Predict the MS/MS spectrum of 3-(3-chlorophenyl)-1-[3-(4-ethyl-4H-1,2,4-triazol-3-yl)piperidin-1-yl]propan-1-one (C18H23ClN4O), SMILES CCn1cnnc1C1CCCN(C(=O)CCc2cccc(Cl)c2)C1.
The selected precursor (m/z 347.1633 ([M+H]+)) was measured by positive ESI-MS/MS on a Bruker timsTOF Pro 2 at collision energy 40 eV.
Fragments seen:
m/e | norm. int. [%]
--- | ---
112.087 | 9
124.087 | 23
139.031 | 12
152.119 | 92
164.119 | 15
181.146 | 100
232.090 | 4
329.153 | 6
347.163 | 4
CCS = 170.4
